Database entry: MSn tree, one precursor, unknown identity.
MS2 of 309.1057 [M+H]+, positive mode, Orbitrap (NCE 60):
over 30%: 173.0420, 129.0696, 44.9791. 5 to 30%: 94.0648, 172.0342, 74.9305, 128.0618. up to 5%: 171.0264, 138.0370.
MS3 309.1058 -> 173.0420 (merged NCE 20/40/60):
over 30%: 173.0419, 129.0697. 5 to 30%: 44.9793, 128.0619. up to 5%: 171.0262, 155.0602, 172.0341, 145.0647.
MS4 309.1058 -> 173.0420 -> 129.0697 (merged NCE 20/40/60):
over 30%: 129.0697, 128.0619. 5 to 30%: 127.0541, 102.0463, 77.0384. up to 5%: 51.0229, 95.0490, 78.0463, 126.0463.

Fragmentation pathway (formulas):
C18H17N2OS+ -(C7H8N2O)-> C11H9S+ -(CS)-> C10H9+
FORMULA: C18H16N2OS
SMILES: c1ccc(-c2ccsc2)c(CNC(=O)Nc2ccccc2)c1
